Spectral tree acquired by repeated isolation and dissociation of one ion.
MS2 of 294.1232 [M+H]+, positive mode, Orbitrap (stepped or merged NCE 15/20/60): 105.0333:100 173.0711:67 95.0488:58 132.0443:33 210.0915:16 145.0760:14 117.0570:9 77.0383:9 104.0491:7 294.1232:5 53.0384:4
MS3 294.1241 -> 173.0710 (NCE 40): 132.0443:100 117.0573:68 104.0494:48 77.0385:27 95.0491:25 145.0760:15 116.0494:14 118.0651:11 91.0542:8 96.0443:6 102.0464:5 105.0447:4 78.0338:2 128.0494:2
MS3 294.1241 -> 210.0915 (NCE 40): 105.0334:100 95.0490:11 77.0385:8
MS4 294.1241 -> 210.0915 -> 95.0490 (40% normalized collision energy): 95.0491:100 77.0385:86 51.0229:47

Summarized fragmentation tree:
C17H16N3O2+ -(C7H7NO)-> C10H9N2O+
C17H16N3O2+ -(C3H4N2O)-> C14H12NO+
- Best-fit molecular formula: C17H15N3O2
- Proposed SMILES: Cc1noc(C(NC(=O)c2ccccc2)c2ccccc2)n1
